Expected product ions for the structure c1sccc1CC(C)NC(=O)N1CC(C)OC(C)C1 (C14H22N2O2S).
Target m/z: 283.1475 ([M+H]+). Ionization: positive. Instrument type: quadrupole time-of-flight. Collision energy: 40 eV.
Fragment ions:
98.097	100
97.011	79
116.108	44
142.087	44
125.042	28
84.045	17
114.092	10
91.054	8
68.050	4
